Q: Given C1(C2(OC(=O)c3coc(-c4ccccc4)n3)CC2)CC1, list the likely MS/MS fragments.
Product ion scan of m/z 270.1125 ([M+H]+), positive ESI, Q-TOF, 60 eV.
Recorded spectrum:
66.047 5 C5H6+
77.039 100 C6H5+
79.054 41 C6H7+
81.070 8 C6H9+
89.039 62
115.054 4
116.050 72 C8H6N+
127.054 4
144.045 7 C9H6NO+
Collision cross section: 156.6
